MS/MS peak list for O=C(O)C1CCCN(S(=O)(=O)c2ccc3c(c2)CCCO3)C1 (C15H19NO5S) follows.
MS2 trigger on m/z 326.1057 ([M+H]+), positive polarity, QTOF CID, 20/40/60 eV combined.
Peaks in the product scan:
strong (>30%): 308.0956 [C15H18NO4S+] 280.1009 [C14H18NO3S+] 197.0272 [C9H9O3S+] 149.0601 133.0654 [C9H9O+] 105.0703 [C8H9+]
medium (5-30%): 326.1064 [C15H20NO5S+] 77.0389 [C6H5+]
